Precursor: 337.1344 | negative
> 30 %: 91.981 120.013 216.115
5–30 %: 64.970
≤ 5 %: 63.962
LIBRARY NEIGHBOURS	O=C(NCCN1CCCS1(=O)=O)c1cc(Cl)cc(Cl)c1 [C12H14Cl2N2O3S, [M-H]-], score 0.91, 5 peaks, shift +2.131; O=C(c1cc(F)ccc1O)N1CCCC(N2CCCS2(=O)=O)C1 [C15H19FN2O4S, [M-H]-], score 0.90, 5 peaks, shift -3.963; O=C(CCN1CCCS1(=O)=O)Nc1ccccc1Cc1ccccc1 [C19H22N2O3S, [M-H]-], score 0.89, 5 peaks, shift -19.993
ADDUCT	[M-H]-
NEUTRAL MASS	338.1413
CANDIDATE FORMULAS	C15H22N4O3S (+1.2 ppm), C15H20ClFN6 (-1.5 ppm), C20H19FN2O2 (-4.1 ppm); 52 CHNOPSFCl formulas within 10 ppm
FORMULA	C15H22N4O3S
RDBE	7
SMILES	O=C(c1n[nH]c2c1CCC2)N1CCCC(N2CCCS2(=O)=O)C1
INSTRUMENT	Bruker timsTOF Pro 2
COLLISION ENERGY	40 eV
CCS	178.5
